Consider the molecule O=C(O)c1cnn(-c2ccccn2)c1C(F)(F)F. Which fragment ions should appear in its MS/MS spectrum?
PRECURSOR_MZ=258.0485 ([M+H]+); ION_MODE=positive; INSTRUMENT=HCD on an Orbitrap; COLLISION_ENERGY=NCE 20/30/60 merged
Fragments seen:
51.0230	8
78.0339	22	C5H4N+
96.0445	100
145.0397	9
172.0505	3	C9H6N3O+
190.0410	24	C9H5FN3O+
218.0359	66	C10H5FN3O2+
238.0420	59	C10H6F2N3O2+
258.0482	29	C10H7F3N3O2+
